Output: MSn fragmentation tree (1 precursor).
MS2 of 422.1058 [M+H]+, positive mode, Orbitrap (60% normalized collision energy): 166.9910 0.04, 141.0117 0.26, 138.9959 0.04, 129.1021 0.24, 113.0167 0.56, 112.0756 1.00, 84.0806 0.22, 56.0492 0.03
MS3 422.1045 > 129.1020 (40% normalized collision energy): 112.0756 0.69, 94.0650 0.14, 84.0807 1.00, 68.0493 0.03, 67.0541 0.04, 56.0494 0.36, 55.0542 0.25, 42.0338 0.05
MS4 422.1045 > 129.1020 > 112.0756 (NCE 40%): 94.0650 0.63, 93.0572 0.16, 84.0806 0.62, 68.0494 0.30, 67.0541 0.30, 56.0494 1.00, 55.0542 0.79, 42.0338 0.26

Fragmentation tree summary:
C18H21ClN5O3S+ -(C12H8ClN3O2S)-> C6H13N2O+ -(H3N)-> C6H10NO+
Question: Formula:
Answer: C18H20ClN5O3S
Question: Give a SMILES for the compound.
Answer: NC(=O)C1CCN(C(=O)Cc2csc(NC(=O)Nc3ccc(Cl)cc3)n2)CC1
Question: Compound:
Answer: 1-[2-(2-{[(4-CHLOROPHENYL)CARBAMOYL]AMINO}-1,3-THIAZOL-4-YL)ACETYL]PIPERIDINE-4-CARBOXAMIDE
